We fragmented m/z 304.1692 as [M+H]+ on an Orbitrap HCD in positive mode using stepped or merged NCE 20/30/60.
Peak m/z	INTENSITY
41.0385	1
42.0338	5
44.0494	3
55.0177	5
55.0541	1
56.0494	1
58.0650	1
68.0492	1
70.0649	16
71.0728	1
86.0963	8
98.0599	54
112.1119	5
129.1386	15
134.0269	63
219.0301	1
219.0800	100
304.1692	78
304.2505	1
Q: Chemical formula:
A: C13H25N3O3S
Q: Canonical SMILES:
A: CN1CCN(C(=O)CCN2CCCS2(=O)=O)C(C)(C)C1
